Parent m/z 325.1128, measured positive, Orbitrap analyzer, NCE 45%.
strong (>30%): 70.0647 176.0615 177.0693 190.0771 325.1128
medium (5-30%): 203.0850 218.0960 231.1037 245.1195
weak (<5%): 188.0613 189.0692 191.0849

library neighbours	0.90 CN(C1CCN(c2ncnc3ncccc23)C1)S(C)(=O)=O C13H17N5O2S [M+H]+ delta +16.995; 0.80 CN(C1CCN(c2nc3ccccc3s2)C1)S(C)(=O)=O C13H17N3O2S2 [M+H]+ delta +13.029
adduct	[M+H]+
candidate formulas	C14H17FN4O2S (-0.3 ppm), C14H14F6N2 (-1.8 ppm), C9H17F5N4OS (+3.7 ppm); 31 CHNOPSFCl formulas within 5 ppm
formula	C14H17FN4O2S
fragments	245.1195 C13H14FN4+, 190.0771 C10H9FN3+, 177.0693 C6H13N2O2S+, 176.0615 C9H7FN3+, 70.0647 C4H8N+
smiles	n1cnc(N2CCC(N(C)S(C)(=O)=O)C2)c2cc(F)ccc12
name	N-[1-(6-fluoroquinazolin-4-yl)pyrrolidin-3-yl]-N-methylmethanesulfonamide
